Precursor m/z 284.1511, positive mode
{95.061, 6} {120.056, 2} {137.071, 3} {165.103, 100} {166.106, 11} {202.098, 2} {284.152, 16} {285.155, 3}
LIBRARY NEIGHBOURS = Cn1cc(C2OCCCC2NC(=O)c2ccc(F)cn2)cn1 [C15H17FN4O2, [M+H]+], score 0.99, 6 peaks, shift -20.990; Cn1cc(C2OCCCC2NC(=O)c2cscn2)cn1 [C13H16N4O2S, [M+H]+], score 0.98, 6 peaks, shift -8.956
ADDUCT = [M+H]+
FORMULA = C15H17N5O
FRAGMENTS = 165.103 C9H13N2O+; 95.061 C5H7N2+
GROUPS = nitrile, pyridine, pyrazole
SMILES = C1(c2cnn(C)c2)OCCCC1Nc1ccc(C#N)cn1
INSTRUMENT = Bruker timsTOF Pro 2
COLLISION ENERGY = 20 eV
CCS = 170.3
